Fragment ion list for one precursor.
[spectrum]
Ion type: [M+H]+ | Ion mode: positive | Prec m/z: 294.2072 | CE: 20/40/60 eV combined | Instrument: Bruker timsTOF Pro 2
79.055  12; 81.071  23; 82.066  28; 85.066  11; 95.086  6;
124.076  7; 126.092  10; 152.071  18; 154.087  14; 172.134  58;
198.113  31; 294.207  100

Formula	C17H27NO3
Smiles	CCOC(=O)CC1CCN(C(=O)CC2=CCCCC2)CC1
